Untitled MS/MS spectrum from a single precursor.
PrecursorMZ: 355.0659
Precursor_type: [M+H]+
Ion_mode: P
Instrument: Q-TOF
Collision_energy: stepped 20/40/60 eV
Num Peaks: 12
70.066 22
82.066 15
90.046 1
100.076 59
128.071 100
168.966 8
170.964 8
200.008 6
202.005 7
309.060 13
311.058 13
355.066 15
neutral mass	354.0579
precursor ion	C15H20BrN2O3+
fragments	309.060 C14H18BrN2O+; 128.071 C6H10NO2+; 100.076 C5H10NO+; 82.066 C5H8N+; 70.066 C4H8N+
neutral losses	CH2O2 (formic acid (or H2O + CO)) to 309.060
diagnostic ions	70.066 = pyrrolinium (proline/pyrrolidine immonium)
formula	C15H19BrN2O3
rdbe	7
groups	carboxylic acid; amide; tertiary amine; benzene ring; pyrrolidine; aryl bromide
name	1-({[(2-bromophenyl)methyl](methyl)carbamoyl}methyl)pyrrolidine-2-carboxylic acid
smiles	CN(Cc1ccccc1Br)C(=O)CN1CCCC1C(=O)O
